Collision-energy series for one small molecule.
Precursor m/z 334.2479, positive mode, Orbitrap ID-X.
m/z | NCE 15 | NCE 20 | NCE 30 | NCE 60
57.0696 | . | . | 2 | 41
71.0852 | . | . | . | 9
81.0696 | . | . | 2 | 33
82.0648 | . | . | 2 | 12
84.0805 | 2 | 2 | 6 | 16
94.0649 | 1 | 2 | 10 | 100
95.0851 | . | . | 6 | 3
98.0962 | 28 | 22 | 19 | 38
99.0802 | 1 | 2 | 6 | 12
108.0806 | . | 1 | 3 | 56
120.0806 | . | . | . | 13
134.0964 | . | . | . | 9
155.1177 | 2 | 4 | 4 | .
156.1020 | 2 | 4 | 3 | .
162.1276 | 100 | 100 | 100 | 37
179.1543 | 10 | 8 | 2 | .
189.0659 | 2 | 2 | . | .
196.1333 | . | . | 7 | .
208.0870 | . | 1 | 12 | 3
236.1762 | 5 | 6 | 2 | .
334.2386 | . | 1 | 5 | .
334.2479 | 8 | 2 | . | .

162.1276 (C11H16N+) is most intense at low collision energy but is overtaken by 94.0649 (C6H8N+) at high collision energy.
{"adduct": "[M+H]+", "formula": "C19H31N3O2", "smiles": "C1CCCC(c2cccn2C)N(C(=O)CNC(=O)CC(C)(C)C)C1"}
